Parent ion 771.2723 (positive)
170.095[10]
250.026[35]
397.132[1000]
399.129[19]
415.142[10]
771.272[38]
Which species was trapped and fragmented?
[2M+Na]+
neutral_monoisotopic_mass:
374.1413
From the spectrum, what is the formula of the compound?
C18H22N4O3S
List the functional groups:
sulfonamide; urea; benzene ring; pyridine
Resolved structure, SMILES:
CN(C(=O)Nc1ccc(S(=O)(=O)N(C)C)cn1)C1CCc2ccccc21
Instrument:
Bruker timsTOF Pro 2
CE:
20/40/60 eV combined
Collision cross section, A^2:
268.7
